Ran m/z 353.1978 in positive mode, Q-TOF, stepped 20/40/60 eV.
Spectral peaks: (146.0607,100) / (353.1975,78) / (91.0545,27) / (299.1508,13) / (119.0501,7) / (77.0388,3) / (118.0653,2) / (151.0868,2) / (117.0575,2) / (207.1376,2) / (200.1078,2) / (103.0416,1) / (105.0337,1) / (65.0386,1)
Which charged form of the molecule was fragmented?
[M+H]+
Give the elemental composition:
C20H24N4O2
Candidate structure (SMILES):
COc1ccc(CNC2CCOC2c2cnn(CC3CC3)c2)cc1C#N
Name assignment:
5-({[(2R,3S)-2-[1-(cyclopropylmethyl)-1H-pyrazol-4-yl]oxolan-3-yl]amino}methyl)-2-methoxybenzonitrile
